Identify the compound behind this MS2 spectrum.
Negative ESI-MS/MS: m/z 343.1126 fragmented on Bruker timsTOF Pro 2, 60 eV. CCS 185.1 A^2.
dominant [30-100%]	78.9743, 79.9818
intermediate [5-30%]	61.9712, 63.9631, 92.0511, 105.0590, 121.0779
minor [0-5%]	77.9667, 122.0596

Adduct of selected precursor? [M-H]-
Molecular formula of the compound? C18H20N2O3S
Structure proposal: NS(=O)(=O)Cc1cccc(NC(=O)CC2CCc3ccccc32)c1
Common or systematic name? 2-(2,3-dihydro-1H-inden-1-yl)-N-[3-(sulfamoylmethyl)phenyl]acetamide
